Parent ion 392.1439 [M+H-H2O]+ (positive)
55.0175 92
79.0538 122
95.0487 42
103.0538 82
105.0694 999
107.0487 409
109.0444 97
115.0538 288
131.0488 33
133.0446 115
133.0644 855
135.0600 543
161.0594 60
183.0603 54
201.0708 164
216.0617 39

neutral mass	409.1489
candidate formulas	C19H24FN3O4S (+0.1 ppm), C27H20FNO2 (-1.5 ppm), C12H24FN9O2S2 (-1.6 ppm), C14H19N9O6 (+3.3 ppm), C24H21F2NO3 (-4.3 ppm); 74 CHNOPSFCl formulas within 5 ppm
formula	C24H21F2NO3
name	Ezetimibe
smiles	O=C1C(CCC(O)c2ccc(F)cc2)C(c2ccc(O)cc2)N1c1ccc(F)cc1
instrument	Orbitrap ID-X
collision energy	60% (normalized)
